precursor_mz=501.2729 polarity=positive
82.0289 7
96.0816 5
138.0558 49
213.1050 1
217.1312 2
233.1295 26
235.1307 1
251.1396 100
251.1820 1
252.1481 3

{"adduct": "[2M+H]+", "formula": "C13H18N2O3", "fragments": "251.1396 C13H19N2O3+, 233.1295 C13H17N2O2+, 138.0558 C7H8NO2+, 96.0816 C6H10N+, 82.0289 C4H4NO+", "smiles": "CCc1onc(C)c1C(=O)N1CC(O)C2(CC2)C1", "name": "5-(5-ethyl-3-methyl-1,2-oxazole-4-carbonyl)-5-azaspiro[2.4]heptan-7-ol", "instrument": "Bruker timsTOF Pro 2", "collision_energy": "stepped 20/40/60 eV", "ccs": "221.3"}
